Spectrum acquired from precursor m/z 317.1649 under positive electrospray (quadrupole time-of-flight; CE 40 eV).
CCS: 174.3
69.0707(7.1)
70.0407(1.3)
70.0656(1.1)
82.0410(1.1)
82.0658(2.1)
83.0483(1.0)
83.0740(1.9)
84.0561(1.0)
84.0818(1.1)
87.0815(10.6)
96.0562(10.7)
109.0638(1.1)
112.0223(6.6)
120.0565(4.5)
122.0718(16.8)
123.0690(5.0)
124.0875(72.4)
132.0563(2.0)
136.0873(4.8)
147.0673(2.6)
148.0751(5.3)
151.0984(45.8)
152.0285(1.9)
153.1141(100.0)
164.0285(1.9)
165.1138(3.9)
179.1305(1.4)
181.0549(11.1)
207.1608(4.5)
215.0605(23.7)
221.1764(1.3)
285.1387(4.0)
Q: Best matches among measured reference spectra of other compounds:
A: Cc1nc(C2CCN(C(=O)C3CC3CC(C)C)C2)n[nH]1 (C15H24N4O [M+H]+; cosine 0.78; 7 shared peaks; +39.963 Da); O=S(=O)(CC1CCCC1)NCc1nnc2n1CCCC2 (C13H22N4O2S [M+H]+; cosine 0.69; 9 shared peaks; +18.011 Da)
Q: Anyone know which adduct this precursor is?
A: [M+H]+
Q: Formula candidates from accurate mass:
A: C13H24N4O3S (+2.3 ppm), C18H21FN2O2 (-3.4 ppm), C11H21FN8S (-5.6 ppm), C13H24F4N2S (-6.4 ppm); 35 CHNOPSFCl formulas within 10 ppm
Q: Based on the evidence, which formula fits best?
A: C13H24N4O3S
Q: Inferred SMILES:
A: COC(CS(=O)(=O)N1CCCC(c2nnc[nH]2)C1)C(C)C
